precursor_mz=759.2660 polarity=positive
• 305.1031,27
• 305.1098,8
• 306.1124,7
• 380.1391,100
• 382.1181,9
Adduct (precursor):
[2M+H]+
What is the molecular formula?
C19H17N5O4
Deduced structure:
O=C(O)CNC(=O)c1ccc(NC(=O)c2cn(Cc3ccccc3)nn2)cc1
MS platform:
Bruker timsTOF Pro 2
CE:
20 eV
CCS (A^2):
291.1
